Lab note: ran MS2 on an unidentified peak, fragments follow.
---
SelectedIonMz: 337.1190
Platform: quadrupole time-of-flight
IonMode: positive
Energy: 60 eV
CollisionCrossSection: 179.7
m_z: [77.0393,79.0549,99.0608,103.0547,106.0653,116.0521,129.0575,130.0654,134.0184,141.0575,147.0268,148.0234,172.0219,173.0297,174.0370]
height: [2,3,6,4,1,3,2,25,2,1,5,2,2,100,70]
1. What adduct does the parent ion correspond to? [M+H]+
2. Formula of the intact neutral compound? C17H18F2N2OS
3. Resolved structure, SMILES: c1csc(C(NC(=O)C2CCC(F)(F)CC2)c2ccccc2)n1
